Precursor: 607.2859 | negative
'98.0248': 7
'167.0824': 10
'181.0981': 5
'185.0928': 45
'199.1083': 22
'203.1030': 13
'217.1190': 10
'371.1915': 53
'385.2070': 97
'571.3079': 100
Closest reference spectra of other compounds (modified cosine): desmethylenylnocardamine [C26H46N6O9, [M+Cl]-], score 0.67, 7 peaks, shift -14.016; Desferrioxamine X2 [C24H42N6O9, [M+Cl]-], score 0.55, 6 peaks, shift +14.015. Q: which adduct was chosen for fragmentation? [M+Cl]-. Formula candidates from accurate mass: C36H45ClN2O2 (-0.8 ppm), C25H44N6O9 (-0.8 ppm), C30H50Cl2F4O (-1.7 ppm), C25H47ClF2N4O6 (+2.2 ppm); 138 CHNOPSFCl formulas within 5 ppm. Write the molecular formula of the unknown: C25H44N6O9. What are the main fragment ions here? 571.3079 C25H43N6O9-. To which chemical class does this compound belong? Phenylpropanoids and polyketides > Macrolactams. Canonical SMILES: O=C1CCC(=O)N(O)CCCCCNC(=O)CCC(=O)N(O)CCCCNC(=O)CCC(=O)N(O)CCCCN1. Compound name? Desferrioxamine X1. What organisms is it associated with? Streptomyces olivaceus. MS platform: Orbitrap ID-X. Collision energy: NCE 20%.
